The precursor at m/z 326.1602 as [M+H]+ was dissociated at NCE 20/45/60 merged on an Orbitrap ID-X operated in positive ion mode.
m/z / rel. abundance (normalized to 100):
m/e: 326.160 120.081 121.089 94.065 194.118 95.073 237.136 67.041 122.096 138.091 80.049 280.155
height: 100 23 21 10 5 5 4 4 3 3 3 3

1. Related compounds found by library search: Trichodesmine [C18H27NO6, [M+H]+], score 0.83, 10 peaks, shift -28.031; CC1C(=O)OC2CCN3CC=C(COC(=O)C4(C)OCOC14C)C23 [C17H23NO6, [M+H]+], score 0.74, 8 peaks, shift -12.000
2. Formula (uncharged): C16H23NO6
3. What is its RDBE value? 6
4. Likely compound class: Pyrrolizines
5. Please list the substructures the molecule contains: lactone; alcohol; tertiary amine; pyrrolidine
6. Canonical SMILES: CC1C(=O)OCC2=CCN3CCC(OC(=O)C(C)(O)C1(C)O)C23
